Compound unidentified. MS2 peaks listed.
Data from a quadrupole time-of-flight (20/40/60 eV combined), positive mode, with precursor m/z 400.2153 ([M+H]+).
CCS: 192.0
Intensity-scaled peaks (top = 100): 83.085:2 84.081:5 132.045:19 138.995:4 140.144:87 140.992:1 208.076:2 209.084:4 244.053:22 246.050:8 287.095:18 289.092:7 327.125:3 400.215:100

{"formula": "C23H30ClN3O", "smiles": "CC1(C)CC(NCc2cccc(NC(=O)c3ccccc3Cl)c2)CC(C)(C)N1"}
